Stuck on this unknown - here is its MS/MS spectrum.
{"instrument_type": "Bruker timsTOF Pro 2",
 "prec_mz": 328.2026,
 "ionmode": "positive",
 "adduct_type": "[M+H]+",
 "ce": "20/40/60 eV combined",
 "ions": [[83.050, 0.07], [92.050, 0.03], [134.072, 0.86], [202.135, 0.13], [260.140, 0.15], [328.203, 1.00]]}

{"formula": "C19H25N3O2", "groups": "amide; benzene ring; imidazole", "smiles": "O=C(CC1CCOCC1)Nc1nc2ccccc2n1C1CCCC1", "name": "N-(1-cyclopentyl-1H-1,3-benzodiazol-2-yl)-2-(oxan-4-yl)acetamide"}
